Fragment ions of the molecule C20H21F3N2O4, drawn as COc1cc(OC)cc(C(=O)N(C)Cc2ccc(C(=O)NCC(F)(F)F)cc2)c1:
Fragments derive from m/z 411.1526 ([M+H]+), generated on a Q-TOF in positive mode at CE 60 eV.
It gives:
77.0387 ... 4 = C6H5+; 89.0388 ... 2 = C7H5+; 90.0467 ... 16 = C7H6+; 107.0495 ... 11 = C7H7O+; 117.0580 ... 4; 118.0420 ... 16; 118.0655 ... 4 = C8H8N+; 119.0731 ... 13 = C8H9N+; 122.0370 ... 10; 137.0600 ... 7 = C8H9O2+; 165.0550 ... 3 = C9H9O3+; 168.0626 ... 16; 178.0864 ... 3 = C10H12NO2+; 188.0687 ... 100 = C9H9F3N+; 209.0606 ... 2; 216.0640 ... 11 = C10H9F3NO+
